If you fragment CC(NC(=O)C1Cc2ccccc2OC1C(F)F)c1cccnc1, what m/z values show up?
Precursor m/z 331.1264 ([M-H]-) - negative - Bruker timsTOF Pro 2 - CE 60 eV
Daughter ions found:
tall:
115.0553 117.0351 143.0503
medium:
116.0502
short:
93.0343 119.0508 130.0427 144.0448 163.0552
CCS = 177.1
